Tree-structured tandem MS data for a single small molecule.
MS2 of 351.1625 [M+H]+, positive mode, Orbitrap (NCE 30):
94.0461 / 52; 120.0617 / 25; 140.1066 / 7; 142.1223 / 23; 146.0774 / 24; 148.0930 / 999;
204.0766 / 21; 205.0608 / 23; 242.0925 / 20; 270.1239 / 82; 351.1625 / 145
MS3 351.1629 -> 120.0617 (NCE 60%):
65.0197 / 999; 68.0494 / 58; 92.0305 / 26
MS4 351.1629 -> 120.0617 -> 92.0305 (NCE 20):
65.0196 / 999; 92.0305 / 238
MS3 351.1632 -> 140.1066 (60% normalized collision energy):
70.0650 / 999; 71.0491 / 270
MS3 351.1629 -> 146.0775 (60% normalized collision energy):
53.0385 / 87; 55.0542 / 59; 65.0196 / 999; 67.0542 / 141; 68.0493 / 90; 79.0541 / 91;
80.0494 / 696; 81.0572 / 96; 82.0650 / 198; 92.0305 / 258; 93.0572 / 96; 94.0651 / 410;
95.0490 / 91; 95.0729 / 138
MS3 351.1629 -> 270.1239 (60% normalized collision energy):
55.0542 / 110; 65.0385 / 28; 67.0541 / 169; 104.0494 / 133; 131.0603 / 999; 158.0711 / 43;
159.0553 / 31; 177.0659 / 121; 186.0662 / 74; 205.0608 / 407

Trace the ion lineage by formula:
C17H21F2N4O2+ -(C12H13N3O2)-> C5H8F2N+ -(C2H4)-> C3H4F2N+
C17H21F2N4O2+ -(C10H11N3O2)-> C7H10F2N+
C17H21F2N4O2+ -(C2H5F2N)-> C15H16N3O2+
Formula: C17H20F2N4O2
Smiles: Cc1cc(-c2nc(C(=O)NC3CCN(CC(F)F)CC3)co2)ccn1
